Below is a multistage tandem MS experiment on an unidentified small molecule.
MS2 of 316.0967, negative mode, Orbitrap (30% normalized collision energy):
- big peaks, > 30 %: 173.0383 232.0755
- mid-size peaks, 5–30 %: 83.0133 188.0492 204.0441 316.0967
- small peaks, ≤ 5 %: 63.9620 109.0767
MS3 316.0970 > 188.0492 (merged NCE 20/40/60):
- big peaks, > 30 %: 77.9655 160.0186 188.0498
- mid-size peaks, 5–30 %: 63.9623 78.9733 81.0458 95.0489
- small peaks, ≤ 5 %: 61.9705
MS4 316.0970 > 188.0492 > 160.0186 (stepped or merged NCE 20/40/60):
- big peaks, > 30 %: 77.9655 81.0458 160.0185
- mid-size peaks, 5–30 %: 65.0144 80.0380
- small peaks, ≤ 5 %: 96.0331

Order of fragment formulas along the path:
C12H18N3O5S- -(C6H8O3)-> C6H10N3O2S- -(C2H4)-> C4H6N3O2S-
Adduct: [M-H]-
Formula: C12H19N3O5S
Smiles: CCn1cc(S(=O)(=O)N2CCOC(CC(=O)O)C2)nc1C
